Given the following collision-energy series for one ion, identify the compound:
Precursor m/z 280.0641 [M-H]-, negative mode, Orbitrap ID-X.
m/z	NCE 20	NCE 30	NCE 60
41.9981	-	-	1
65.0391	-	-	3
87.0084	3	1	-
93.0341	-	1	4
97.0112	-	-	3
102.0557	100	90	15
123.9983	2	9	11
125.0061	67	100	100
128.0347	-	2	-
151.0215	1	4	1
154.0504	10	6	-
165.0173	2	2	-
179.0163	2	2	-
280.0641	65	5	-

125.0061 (C6H5OS-) becomes the base peak at high energy, while 102.0557 (C4H8NO2-) holds that role at low energy.
fragments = 125.0061 C6H5OS-, 123.9983 C6H4OS-, 102.0557 C4H8NO2-
formula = C13H15NO4S
smiles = CC(C)(NC(=O)C1CSc2ccccc2O1)C(=O)O
